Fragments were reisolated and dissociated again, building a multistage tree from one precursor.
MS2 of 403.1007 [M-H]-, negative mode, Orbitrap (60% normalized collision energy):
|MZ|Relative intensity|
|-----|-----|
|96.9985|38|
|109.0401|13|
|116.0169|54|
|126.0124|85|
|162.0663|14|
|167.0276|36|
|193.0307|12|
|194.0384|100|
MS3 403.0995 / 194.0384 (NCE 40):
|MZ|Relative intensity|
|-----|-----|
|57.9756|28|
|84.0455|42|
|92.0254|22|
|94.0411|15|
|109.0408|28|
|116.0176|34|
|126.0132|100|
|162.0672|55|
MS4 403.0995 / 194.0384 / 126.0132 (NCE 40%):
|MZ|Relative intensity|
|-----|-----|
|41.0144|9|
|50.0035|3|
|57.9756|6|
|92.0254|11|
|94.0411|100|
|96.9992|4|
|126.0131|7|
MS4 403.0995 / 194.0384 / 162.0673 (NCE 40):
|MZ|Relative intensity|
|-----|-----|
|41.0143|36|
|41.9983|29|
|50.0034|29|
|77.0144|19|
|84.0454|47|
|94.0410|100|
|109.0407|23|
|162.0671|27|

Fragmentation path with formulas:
C19H20ClN4O2S-, minus C9H11N3OS gives C10H9ClNO-
1. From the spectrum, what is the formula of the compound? C19H21ClN4O2S
2. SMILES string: O=C(CCCSc1ccc(NC(=O)C2CC2)nn1)NCc1ccccc1Cl
